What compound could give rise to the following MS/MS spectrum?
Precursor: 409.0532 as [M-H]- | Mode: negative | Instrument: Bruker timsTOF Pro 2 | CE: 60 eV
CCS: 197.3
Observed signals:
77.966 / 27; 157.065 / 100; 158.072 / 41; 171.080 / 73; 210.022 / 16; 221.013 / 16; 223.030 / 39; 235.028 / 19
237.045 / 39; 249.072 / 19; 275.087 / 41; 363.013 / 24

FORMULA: C17H16ClFN4O3S
SMILES: NS(=O)(=O)c1ccc2[nH]c(N3CCOC(c4ccc(F)cc4Cl)C3)nc2c1
